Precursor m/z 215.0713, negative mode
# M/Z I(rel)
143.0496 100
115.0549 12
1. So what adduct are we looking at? [M-H]-
2. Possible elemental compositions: C13H12O3 (-0.3 ppm), C11H14F2S (+0.7 ppm), C6H12N6OS (-3.5 ppm), C7H13N4O2P (+4.5 ppm), C8H15F3OS (-4.6 ppm); 7 CHNOPSFCl formulas within 5 ppm
3. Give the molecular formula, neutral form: C13H12O3
4. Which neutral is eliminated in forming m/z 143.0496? C3H4O2
5. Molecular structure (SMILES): CC(Oc1ccc2ccccc2c1)C(=O)O
6. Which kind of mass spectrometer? Orbitrap ID-X
7. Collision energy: NCE 60%
